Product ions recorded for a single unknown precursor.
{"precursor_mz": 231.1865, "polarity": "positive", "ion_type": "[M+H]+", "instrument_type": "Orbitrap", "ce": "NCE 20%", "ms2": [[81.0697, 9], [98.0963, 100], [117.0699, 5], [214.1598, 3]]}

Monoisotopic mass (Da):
230.1783
What's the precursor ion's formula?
C15H23N2+
Annotate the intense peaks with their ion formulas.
214.1598 C15H20N+; 117.0699 C9H9+; 98.0963 C6H12N+; 81.0697 C6H9+
Annotate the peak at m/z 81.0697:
C6H9+
Which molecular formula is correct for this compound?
C15H22N2
Degrees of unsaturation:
6
Proposed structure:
C1(NC2CC2c2ccccc2)CCC(N)CC1
Which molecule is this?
Iadademstat
